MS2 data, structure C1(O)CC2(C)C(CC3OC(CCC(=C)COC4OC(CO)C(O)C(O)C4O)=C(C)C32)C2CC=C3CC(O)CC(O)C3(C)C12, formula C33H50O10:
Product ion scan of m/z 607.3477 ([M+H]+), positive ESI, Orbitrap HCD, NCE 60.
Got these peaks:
<peaks>
[67.0540,89] <C5H7+>
[81.0696,66] <C6H9+>
[85.0281,100] <C4H5O2+>
[143.0855,71] <C11H11+>
[157.1010,68] <C12H13+>
[193.1012,65] <C15H13+>
[207.1170,61] <C16H15+>
[267.1745,64] <C19H23O+>
</peaks>
